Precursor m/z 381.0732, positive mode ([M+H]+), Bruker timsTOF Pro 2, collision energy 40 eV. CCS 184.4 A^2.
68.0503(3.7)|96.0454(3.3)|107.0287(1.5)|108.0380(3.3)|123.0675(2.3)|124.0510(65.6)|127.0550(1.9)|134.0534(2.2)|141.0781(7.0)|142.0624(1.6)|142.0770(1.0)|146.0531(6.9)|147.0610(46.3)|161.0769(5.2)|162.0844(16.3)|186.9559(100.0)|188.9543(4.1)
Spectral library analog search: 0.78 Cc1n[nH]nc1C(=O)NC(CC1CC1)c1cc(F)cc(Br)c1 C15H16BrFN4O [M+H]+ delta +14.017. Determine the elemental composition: C16H18BrFN4O. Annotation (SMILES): Cc1c(C(=O)NC(CC2CC2)c2cc(F)cc(Br)c2)nnn1C. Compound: N-[1-(3-bromo-5-fluorophenyl)-2-cyclopropylethyl]-1,5-dimethyl-1H-1,2,3-triazole-4-carboxamide.
